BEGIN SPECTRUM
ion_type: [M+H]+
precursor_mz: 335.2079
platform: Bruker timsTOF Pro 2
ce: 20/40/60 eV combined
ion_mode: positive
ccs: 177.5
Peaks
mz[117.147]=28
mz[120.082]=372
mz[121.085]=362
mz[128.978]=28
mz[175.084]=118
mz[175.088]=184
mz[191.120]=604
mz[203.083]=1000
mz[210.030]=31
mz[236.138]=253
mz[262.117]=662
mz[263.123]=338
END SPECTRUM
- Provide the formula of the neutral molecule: C17H26N4O3
- Structure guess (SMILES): Cc1cccc(N(CCC(N)=O)CC(=O)NC(=O)NC(C)(C)C)c1
